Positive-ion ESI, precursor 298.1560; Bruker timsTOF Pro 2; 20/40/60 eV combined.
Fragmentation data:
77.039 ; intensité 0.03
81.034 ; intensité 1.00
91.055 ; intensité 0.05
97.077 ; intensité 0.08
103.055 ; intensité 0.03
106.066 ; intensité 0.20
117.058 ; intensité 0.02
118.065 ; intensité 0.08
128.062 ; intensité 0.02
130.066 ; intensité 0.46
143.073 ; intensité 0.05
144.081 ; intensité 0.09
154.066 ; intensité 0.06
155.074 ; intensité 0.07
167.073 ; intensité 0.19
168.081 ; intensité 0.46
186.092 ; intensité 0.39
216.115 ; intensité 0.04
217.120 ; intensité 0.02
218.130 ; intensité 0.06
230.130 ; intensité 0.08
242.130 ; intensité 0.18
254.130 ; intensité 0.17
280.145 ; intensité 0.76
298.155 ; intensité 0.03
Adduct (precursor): [M+H]+. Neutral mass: 297.1477. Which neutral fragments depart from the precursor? H2O (water) to 280.145. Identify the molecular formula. C17H19N3O2. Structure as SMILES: CN(CCC#N)C(=O)CN(Cc1ccco1)c1ccccc1.
